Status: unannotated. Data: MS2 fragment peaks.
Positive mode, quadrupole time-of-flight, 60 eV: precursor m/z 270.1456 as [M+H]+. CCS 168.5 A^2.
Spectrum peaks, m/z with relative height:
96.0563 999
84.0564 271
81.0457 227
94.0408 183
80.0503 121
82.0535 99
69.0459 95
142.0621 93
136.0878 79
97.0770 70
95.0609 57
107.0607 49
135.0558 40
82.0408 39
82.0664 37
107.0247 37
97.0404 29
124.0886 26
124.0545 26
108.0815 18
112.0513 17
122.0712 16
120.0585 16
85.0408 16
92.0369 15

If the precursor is [M+H]+, then M = 270.1456 - 1.0073 = 269.1383 Da.
Within 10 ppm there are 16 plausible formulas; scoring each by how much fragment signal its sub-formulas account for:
C13H15N7 -2.1 ppm, 93%
C12H19N3O4 +2.9 ppm, 99%
C10H16FN7O -6.4 ppm, 99%
Coverage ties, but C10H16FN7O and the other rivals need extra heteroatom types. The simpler C12H19N3O4 is right (+2.9 ppm; RDBE 5).
Breaking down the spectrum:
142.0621 C5H8N3O2+, loss of C7H12O2
136.0878 C7H10N3+, loss of C5H10O4
107.0607 C6H7N2+, loss of C6H13NO4
97.0770 C5H9N2+, loss of C7H11NO4
96.0563 C4H6N3+, loss of C8H14O4
95.0609 C5H7N2+, loss of C7H13NO4
94.0408 C4H4N3+, loss of C8H16O4
84.0564 C3H6N3+, loss of C9H14O4
69.0459 C3H5N2+, loss of C9H15NO4
Structural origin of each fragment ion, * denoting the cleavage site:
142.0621 *OCC(=O)Nc1cnn(*)c1
107.0607 *c1cnn(C(*)(C)C)c1
84.0564 *Nc1cnn(*)c1
69.0459 *c1cnn(*)c1
It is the C12H19N3O4 compound drawn as CC(C)OCC(=O)Nc1cnn(C(C)(C)C(=O)O)c1.
